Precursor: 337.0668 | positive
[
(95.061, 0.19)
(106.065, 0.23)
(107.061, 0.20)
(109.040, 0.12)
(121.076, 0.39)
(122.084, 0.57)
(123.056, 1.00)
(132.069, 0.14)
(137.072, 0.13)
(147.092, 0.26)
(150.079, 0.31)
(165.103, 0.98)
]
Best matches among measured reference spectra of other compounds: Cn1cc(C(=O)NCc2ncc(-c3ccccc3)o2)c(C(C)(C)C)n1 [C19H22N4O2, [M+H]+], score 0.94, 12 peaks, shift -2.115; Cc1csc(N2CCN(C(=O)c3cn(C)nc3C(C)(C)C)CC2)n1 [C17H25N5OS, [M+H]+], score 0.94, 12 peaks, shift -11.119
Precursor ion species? [M+H]+
Empirical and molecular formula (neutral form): C14H17BrN4O
Calculate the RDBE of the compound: 8
Resolved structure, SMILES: n1c(C(C)(C)C)c(C(=O)Nc2ccncc2Br)cn1C
MS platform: Bruker timsTOF Pro 2
Energy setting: 60 eV
